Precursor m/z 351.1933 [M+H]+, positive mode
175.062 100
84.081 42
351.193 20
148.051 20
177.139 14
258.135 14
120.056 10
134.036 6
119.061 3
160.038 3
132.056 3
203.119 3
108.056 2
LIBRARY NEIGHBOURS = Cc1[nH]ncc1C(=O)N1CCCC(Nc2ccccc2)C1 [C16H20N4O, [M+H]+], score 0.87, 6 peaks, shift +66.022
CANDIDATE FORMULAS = C21H25F3O (+0.8 ppm), C19H22N6O (+1.5 ppm), C23H26O3 (-6.2 ppm); 43 CHNOPSFCl formulas within 10 ppm
FORMULA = C19H22N6O
PRECURSOR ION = C19H23N6O+
RDBE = 12
SMILES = Cn1cc(-c2n[nH]cc2C(=O)N2CCCC(Nc3ccccc3)C2)cn1
INSTRUMENT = Bruker timsTOF Pro 2
COLLISION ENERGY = 20/40/60 eV combined
CCS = 183.2
